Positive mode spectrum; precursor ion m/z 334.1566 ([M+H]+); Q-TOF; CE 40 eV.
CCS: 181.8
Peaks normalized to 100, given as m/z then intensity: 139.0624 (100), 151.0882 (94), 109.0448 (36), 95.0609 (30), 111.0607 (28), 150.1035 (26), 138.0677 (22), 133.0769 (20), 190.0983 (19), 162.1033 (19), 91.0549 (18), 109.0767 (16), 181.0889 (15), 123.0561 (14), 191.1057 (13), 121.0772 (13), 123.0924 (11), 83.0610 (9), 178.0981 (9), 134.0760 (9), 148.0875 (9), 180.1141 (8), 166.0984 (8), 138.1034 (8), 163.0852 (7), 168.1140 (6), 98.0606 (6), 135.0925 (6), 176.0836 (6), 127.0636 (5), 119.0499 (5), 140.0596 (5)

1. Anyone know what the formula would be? C17H20FN3O3
2. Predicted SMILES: Cc1ccc(F)c(OCC(=O)NC2CCOC2c2ccnn2C)c1
